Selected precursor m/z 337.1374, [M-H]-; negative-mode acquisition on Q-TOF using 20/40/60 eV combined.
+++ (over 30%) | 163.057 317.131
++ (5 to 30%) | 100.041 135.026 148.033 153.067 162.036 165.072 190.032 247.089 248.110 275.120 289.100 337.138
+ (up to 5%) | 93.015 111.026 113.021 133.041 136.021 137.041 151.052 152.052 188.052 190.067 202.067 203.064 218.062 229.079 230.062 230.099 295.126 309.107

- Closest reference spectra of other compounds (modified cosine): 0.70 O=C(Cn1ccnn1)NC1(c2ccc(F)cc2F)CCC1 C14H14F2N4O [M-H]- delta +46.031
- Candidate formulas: C19H24ClFO2 (-0.6 ppm), C17H20F2N2O3 (+1.4 ppm), C13H24F5O2P (+3.8 ppm), C17H23ClF4 (+6.6 ppm), C13H16F2N8O (+9.4 ppm); 51 CHNOPSFCl formulas within 10 ppm
- Chemical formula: C17H20F2N2O3
- Major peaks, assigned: 317.131 C17H18FN2O3-, 289.100 C15H14FN2O3-, 153.067 C7H9N2O2-
- Which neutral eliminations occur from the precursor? FH (hydrogen fluoride) to 317.131
- Elucidated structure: C(=O)(NC1(c2ccc(F)cc2F)CCC1)C1CC(O)CN1C(C)=O
- Proposed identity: (2R,4R)-1-acetyl-N-[1-(2,4-difluorophenyl)cyclobutyl]-4-hydroxypyrrolidine-2-carboxamide
